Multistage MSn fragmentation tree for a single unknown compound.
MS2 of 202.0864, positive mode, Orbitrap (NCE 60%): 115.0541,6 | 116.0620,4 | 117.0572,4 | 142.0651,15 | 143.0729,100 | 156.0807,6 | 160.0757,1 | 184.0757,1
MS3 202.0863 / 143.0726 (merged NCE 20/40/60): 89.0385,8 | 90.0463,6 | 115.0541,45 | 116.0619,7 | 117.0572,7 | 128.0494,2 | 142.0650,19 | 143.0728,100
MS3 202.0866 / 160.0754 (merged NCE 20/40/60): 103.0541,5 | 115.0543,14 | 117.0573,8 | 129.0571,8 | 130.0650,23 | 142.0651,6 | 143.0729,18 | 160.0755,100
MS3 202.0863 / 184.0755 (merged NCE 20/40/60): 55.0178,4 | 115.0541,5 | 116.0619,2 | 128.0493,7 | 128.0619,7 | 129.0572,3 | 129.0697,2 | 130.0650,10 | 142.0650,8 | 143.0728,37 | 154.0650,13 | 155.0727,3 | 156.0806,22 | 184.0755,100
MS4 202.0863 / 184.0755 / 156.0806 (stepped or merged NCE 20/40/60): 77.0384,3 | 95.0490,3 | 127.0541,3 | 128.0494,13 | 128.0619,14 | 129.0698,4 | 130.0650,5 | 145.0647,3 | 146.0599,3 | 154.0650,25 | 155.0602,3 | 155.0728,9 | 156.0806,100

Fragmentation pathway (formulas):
C12H12NO2+, minus C2H3O2 gives C10H9N+
C12H12NO2+, minus C2H2O gives C10H10NO+
C12H12NO2+, minus H2O gives C12H10NO+, minus CO gives C11H10N+
Adduct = [M+H]+
Formula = C12H11NO2
Smiles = O=C(O)CCc1cnc2ccccc2c1
Name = 3-(QUINOLIN-3-YL)PROPANOIC ACID
